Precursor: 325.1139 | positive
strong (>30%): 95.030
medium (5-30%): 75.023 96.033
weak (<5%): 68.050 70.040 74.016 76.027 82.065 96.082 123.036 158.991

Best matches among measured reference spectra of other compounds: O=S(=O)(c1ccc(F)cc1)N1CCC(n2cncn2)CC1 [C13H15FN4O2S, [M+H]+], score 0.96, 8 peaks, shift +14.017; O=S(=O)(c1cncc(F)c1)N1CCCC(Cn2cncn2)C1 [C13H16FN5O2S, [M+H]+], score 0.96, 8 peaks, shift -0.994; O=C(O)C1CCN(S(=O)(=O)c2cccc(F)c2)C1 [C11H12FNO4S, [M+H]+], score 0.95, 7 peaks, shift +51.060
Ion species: [M+H]+
Formulas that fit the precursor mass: C14H17FN4O2S (+3.1 ppm), C13H19ClF2N2O3 (+4.3 ppm), C11H21N2O7P (-6.2 ppm), C11H13FN8O3 (-8.8 ppm); 63 CHNOPSFCl formulas within 10 ppm
What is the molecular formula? C14H17FN4O2S
Assigned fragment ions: 158.991 C6H4FO2S+; 96.082 C6H10N+; 95.030 C6H4F+; 82.065 C5H8N+; 75.023 C6H3+
Substructures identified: sulfonamide; benzene ring; piperidine; aryl fluoride
Output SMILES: O=S(=O)(c1cccc(F)c1)N1CCCC(Cn2cncn2)C1
Which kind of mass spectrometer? Bruker timsTOF Pro 2
Which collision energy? 60 eV
CCS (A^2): 170.6
